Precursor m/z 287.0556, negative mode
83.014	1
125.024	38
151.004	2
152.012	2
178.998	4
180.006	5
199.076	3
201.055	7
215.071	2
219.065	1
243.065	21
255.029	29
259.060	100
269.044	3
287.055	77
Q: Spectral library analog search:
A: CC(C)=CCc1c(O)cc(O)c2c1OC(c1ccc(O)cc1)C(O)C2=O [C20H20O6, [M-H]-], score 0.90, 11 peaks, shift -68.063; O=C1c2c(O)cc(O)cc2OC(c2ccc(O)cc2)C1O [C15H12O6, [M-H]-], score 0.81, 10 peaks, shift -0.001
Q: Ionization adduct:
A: [M-H]-
Q: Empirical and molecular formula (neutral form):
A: C15H12O6
Q: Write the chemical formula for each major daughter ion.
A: 259.060 C14H11O5-; 243.065 C14H11O4-; 180.006 C8H4O5-; 178.998 C8H3O5-; 125.024 C6H5O3-
Q: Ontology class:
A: Phenylpropanoids and polyketides > Aurone flavonoids > Auronols
Q: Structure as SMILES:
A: OC1(Cc2ccc(O)cc2)Oc2cc(O)cc(O)c2C1=O
Q: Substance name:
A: Maesopsin
Q: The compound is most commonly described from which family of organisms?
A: Rhamnaceae
Q: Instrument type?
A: Orbitrap ID-X
Q: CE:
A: NCE 20%
